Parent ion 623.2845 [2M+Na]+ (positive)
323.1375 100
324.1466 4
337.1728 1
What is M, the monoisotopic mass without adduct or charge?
300.1474
Top-ranked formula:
C17H20N2O3
MS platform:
Bruker timsTOF Pro 2
Collision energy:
40 eV
Collision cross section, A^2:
239.8
